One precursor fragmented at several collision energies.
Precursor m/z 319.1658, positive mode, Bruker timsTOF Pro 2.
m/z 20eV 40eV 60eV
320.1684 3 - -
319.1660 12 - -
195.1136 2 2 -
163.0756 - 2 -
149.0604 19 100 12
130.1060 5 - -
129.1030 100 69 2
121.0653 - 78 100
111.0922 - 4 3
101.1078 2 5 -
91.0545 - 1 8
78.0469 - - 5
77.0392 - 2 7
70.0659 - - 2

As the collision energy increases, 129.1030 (C6H13N2O+) gives way to 121.0653 (C8H9O+) as the dominant ion.
How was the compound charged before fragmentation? [M+H]+
Empirical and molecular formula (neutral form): C17H22N2O4
Structure, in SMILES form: COc1ccc2c(c1)OCC2CC(=O)N(C)C1CCN(C)C1=O
